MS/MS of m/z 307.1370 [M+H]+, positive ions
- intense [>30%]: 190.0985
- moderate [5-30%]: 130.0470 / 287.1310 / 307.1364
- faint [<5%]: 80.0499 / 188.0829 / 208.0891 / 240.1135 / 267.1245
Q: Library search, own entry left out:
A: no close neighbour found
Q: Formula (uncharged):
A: C15H16F2N4O
Q: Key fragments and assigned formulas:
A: 287.1310 C15H16FN4O+, 190.0985 C10H12N3O+, 130.0470 C6H6F2N+
Q: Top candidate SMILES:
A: O=C1CCCN1c1ccc(NCc2cccn2C(F)F)nc1
Q: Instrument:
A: Bruker timsTOF Pro 2
Q: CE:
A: 20 eV
Q: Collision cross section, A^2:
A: 168.0
